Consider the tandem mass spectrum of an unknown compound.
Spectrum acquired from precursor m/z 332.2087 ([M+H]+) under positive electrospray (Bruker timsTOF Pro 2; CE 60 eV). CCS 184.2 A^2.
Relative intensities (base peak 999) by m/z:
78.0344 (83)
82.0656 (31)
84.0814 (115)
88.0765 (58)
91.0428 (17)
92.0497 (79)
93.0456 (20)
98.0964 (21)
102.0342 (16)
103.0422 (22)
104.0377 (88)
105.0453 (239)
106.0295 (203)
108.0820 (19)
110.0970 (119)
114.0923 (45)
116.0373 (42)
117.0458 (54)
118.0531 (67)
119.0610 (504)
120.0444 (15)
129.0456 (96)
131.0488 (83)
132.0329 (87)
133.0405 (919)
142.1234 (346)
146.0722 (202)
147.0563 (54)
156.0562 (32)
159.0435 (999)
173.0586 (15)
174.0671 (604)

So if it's [M+H]+, the molecule itself is 332.2087 - 1.0073 = 331.2014 Da.
How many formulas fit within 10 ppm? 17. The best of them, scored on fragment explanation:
C17H25N5O2 +1.8 ppm, 97%
C12H26ClN9 +4.4 ppm, 44%
C12H25F4N5O +5.7 ppm, 31%
C12H23F2N9 -9.1 ppm, 27%
m/z 142.1234 is explained by C17H25N5O2 as C8H16NO+; no subformula of C12H26ClN9 matches it.
Formula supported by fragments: C17H25N5O2, +1.8 ppm, RDBE 8.
Fragment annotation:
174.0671 C9H8N3O+, loss of C8H18N2O
146.0722 C8H8N3+, loss of C9H18N2O2
142.1234 C8H16NO+, loss of C9H10N4O
133.0405 C7H5N2O+, loss of C10H21N3O
119.0610 C7H7N2+, loss of C10H19N3O2
106.0295 C6H4NO+, loss of C11H22N4O
105.0453 C6H5N2+, loss of C11H21N3O2
Proposed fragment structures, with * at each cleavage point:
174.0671 *C(=O)c1c[nH]cc1-c1cnn(C)c1
146.0722 *c1c[nH]cc1-c1cnn(C)c1
142.1234 *C1CCCN(CCOC)C1
We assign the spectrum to N-[1-(2-methoxyethyl)piperidin-3-yl]-4-(1-methyl-1H-pyrazol-4-yl)-1H-pyrrole-3-carboxamide, formula C17H25N5O2, SMILES COCCN1CCCC(NC(=O)c2c[nH]cc2-c2cnn(C)c2)C1.
